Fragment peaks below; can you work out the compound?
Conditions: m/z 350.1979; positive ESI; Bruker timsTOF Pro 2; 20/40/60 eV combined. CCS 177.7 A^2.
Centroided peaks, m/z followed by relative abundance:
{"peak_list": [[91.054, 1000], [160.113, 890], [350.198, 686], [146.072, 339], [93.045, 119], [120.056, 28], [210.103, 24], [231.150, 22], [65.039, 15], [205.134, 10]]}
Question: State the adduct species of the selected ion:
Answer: [M+H]+
Question: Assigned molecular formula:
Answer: C20H23N5O
Question: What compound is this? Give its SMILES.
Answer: CC(NC(=O)C1CCCN1Cc1ccccc1)c1nnc2ccccn12
Question: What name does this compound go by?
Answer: 1-benzyl-N-(1-{[1,2,4]triazolo[4,3-a]pyridin-3-yl}ethyl)pyrrolidine-2-carboxamide
